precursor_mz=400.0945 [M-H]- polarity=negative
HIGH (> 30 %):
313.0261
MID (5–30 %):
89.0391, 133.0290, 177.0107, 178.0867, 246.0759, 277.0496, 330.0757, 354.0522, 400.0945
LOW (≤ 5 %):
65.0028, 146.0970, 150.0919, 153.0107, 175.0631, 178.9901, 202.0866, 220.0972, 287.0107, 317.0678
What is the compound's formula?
C21H20ClNO5
Formula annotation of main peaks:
354.0522 C19H13ClNO4-; 330.0757 C20H12NO4-; 313.0261 C17H10ClO4-
Name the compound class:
Phenylpropanoids and polyketides > Flavonoids > Flavones
Putative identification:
riviciclib
Q: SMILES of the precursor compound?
CN1CCC(c2c(O)cc(O)c3c(=O)cc(-c4ccccc4Cl)oc23)C1CO
MS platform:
Orbitrap ID-X
CE:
60% (normalized)
